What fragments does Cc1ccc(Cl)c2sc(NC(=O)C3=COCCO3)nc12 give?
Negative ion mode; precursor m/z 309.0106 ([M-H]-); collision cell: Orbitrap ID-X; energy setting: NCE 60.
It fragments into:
-----
252.9829(4)
224.9882(8)
196.9935(100)
181.9827(12)
161.0168(5)
72.9924(3)
-----
